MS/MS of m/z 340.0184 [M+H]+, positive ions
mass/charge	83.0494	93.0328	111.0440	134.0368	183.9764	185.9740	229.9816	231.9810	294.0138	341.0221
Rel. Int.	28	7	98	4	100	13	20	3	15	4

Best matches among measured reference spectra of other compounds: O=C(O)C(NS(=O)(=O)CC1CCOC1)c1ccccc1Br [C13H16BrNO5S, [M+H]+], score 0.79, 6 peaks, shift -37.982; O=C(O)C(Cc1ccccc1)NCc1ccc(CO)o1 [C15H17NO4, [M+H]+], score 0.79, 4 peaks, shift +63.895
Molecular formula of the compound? C14H14BrNO4
Characteristic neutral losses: CH2O2 (formic acid (or H2O + CO)) to 294.0138
List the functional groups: carboxylic acid, amide, benzene ring, aryl bromide
Annotated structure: O=C(O)C(NC(=O)C1C2COCC21)c1ccccc1Br
Which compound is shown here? 2-(2-bromophenyl)-2-{[(1R,5S,6R)-3-oxabicyclo[3.1.0]hexan-6-yl]formamido}acetic acid
Instrument: Bruker timsTOF Pro 2
Which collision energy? 20 eV
CCS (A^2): 166.2
